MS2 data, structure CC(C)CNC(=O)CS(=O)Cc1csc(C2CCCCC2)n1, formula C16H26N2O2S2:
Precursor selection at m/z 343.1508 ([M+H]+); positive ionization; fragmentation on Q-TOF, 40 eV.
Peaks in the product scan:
{70.996, 3}
{98.006, 7} [C4H4NS+]
{110.097, 5}
{112.022, 2} [C5H6NS+]
{180.085, 100} [C10H14NS+]
{181.092, 76} [C10H15NS+]
